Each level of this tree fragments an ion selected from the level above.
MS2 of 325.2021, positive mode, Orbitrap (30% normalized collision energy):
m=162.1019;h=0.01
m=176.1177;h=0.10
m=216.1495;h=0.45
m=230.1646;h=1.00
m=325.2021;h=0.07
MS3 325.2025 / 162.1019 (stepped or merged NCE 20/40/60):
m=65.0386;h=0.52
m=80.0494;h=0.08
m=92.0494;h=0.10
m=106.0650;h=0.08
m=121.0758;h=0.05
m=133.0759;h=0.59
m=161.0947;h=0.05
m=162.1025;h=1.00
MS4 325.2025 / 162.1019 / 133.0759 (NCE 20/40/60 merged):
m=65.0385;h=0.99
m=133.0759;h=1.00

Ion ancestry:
C19H25N4O+, minus C10H13NO gives C9H12N3+, minus CH3N gives C8H9N2+
adduct: [M+H]+
formula: C19H24N4O
smiles: Cc1nc2c(c(N3CCCC(COc4ccncc4)C3)n1)CCC2
